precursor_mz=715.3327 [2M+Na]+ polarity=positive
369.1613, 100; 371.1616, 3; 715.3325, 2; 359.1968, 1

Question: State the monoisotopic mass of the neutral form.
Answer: 346.1715
Question: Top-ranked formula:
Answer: C19H26N2O2S
Question: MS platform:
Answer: Bruker timsTOF Pro 2
Question: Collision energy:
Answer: 20/40/60 eV combined
Question: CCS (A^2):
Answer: 259.6
